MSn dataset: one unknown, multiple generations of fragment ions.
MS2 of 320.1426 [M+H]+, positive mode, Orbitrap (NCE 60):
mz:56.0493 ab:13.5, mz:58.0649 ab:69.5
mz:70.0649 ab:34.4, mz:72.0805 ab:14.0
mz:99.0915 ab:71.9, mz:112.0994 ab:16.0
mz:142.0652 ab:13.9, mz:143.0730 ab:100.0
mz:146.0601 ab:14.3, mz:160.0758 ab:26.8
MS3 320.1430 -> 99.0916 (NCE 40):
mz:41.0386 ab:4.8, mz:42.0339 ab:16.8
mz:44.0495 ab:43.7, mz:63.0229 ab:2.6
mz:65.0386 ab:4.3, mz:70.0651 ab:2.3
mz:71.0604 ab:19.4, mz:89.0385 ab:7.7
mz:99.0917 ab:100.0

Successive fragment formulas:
C16H22N3O2S+ -(C11H11NO2S)-> C5H11N2+
formula	C16H21N3O2S
class	Isoquinolines and derivatives
smiles	Cc1cncc2cccc(S(=O)(=O)N3CCCNCC3C)c12
